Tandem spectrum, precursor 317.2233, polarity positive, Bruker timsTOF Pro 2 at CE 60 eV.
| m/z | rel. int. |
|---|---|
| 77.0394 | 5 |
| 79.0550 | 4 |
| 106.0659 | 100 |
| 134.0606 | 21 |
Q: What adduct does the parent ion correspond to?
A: [M+H]+
Q: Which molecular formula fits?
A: C19H28N2O2
Q: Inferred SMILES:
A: C1(C)(O)CCCCC1C1CCCN1Cc1ccc(C(N)=O)cc1
